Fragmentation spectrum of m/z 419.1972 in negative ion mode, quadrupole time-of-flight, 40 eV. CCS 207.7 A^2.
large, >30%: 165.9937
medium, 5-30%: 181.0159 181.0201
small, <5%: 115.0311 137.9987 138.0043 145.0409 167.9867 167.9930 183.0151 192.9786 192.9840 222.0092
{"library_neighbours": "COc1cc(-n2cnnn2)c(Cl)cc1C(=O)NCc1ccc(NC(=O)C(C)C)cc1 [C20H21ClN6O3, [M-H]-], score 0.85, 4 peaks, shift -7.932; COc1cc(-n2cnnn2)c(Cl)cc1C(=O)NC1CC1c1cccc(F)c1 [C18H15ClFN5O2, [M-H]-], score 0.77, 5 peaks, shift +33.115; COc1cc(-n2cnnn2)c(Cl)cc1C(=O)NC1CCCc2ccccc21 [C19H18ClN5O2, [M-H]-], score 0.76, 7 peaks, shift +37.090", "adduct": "[M-H]-", "formula": "C20H29ClN6O2", "smiles": "n1ncn(-c2cc(OC)c(C(=O)NCC(C(C)C)N3CCC(C)CC3)cc2Cl)n1", "name": "5-chloro-2-methoxy-N-[3-methyl-2-(4-methylpiperidin-1-yl)butyl]-4-(1H-1,2,3,4-tetrazol-1-yl)benzamide"}
